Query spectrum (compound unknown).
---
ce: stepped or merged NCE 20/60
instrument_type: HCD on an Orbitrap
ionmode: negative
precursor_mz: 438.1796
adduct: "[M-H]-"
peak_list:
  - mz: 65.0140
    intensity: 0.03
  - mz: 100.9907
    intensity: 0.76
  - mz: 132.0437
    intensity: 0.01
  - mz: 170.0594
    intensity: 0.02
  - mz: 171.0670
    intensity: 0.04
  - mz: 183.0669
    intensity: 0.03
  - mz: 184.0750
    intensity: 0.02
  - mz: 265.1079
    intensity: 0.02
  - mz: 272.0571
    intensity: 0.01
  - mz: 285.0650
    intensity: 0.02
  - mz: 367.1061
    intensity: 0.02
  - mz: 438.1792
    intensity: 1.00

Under [M-H]-, neutral M equals 438.1796 + 1.0073 = 439.1869 Da.
Against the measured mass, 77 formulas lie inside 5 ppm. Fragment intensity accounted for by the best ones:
C18H32F2N3O3PS -0.3 ppm, 95%
C17H26ClF4N7 -1.3 ppm, 91%
C19H34FNO5S2 +1.4 ppm, 94%
C15H30F4N3O5P +2.2 ppm, 93%
C22H26ClN7O -4.2 ppm, 99%
Unlike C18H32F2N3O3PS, C22H26ClN7O can explain m/z 132.0437, namely as C6H4N4-.
The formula C22H26ClN7O best accounts for the observed fragments, at -4.2 ppm and RDBE 13.
Key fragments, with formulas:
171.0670 C9H7N4-, loss of C13H18ClN3O
100.9907 C3H2ClN2-, loss of C19H23N5O
These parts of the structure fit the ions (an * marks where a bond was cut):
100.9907 *n1cc(Cl)cn1
Candidate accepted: O=C(C1CCCN(c2ccc3[nH]c(C4(n5cc(Cl)cn5)CC4)nc3n2)C1)N1CCCC1, C22H26ClN7O.
Stereo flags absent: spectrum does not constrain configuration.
